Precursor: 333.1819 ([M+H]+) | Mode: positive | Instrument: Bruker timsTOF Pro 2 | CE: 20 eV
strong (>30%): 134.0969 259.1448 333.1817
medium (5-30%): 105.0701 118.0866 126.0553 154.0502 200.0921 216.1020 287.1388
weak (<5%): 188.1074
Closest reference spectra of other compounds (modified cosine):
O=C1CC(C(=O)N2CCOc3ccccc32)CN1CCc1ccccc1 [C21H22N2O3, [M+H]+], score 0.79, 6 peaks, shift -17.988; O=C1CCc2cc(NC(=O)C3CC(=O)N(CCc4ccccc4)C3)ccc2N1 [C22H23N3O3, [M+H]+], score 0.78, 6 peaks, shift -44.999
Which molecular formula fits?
C18H24N2O4
Peak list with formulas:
287.1388 C16H19N2O3+, 259.1448 C15H19N2O2+, 200.0921 C9H14NO4+, 134.0969 C9H12N+, 105.0701 C8H9+
Neutral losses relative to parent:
C2H6O (ethanol) to 287.1388
Compound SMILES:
c1cccc(CCN2CC(C(=O)NC(C)C(=O)OCC)CC2=O)c1
Give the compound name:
ethyl 2-{[5-oxo-1-(2-phenylethyl)pyrrolidin-3-yl]formamido}propanoate
